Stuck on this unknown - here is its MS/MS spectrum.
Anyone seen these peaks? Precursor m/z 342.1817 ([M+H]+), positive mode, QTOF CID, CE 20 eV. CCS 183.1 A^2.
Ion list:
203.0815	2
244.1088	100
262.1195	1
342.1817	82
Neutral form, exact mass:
341.1739
Exercise: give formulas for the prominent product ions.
244.1088 C13H14N3O2+
Mass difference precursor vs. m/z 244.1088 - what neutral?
C6H10O
Best-fit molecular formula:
C19H23N3O3
What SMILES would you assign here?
C1CC1c1cc(C(=O)N2CCOC3CCCCC32)c2c(C)noc2n1
Name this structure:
4-{6-cyclopropyl-3-methyl-[1,2]oxazolo[5,4-b]pyridine-4-carbonyl}-octahydro-2H-1,4-benzoxazine
